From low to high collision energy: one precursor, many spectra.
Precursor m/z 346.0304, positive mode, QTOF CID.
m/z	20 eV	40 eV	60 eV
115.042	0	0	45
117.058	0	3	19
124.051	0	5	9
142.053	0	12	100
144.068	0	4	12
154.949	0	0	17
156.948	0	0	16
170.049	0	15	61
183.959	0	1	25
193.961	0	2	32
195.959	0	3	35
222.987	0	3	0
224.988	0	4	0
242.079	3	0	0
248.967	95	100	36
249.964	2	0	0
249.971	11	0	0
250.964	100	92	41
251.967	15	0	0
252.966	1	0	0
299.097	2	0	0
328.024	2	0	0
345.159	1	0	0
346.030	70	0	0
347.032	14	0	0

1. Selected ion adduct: [M+H]+
2. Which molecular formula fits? C14H12BrN5O
3. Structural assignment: O=C(Nc1ccnn1C)c1cn(-c2ccc(Br)cc2)cn1
